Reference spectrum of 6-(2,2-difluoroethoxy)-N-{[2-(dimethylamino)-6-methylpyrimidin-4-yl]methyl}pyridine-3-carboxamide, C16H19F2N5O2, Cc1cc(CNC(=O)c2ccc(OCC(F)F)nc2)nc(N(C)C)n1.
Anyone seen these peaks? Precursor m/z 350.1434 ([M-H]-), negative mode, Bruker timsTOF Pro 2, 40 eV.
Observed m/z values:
- 76.018,511
- 93.022,792
- 94.034,59
- 118.029,1000
- 118.033,384
- 135.018,149
- 158.039,131
- 158.044,901
- 191.094,75
- 191.096,62
- 285.124,47
- 350.149,24
Ion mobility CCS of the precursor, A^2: 193.9
